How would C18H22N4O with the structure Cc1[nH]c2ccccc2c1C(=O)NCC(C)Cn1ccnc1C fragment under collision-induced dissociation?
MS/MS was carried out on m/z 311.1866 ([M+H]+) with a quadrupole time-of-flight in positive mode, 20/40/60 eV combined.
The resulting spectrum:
158.0610(100) [C10H8NO+] 229.1347(63) [C14H17N2O+]
130.0659(15) [C9H8N+] 311.1876(9) [C18H23N4O+]
103.0549(4)
